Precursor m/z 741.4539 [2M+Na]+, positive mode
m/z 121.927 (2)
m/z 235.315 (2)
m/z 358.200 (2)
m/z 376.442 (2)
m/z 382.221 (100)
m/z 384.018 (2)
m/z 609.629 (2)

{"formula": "C19H29N5O2", "fragments": "382.221 C19H29N5NaO2+", "instrument": "Bruker timsTOF Pro 2", "collision_energy": "20 eV", "ccs": "265.8"}
